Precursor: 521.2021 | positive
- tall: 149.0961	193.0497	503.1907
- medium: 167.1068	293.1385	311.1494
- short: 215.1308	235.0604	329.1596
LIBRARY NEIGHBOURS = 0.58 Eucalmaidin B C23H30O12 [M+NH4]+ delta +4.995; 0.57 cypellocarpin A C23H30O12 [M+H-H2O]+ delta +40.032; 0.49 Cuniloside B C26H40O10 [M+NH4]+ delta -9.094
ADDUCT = [M+H]+
NEUTRAL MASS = 520.1945
FORMULA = C26H32O11
FRAGMENTS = 503.1907 C26H31O10+; 193.0497 C10H9O4+; 149.0961 C10H13O+
CLASS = Lipids and lipid-like molecules > Saccharolipids
NP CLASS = Polyketides > Chromanes > Chromones
SMILES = Cc1cc(=O)c2c(O)cc(OC3OC(COC(=O)C4=CCC(C(C)(C)O)CC4)C(O)C(O)C3O)cc2o1
NAME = cypellocarpin C
MAIN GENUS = Eucalyptus
INSTRUMENT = Orbitrap ID-X
COLLISION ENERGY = NCE 15
